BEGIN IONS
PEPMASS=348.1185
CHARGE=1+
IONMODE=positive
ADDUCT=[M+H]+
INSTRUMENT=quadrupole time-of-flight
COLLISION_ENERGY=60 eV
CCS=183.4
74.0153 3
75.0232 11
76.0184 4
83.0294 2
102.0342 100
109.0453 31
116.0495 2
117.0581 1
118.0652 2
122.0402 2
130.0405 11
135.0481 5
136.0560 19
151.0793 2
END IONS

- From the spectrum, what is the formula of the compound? C17H18FN3O2S
- What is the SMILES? CN(C)C(CNS(=O)(=O)c1cccc(C#N)c1)c1cccc(F)c1
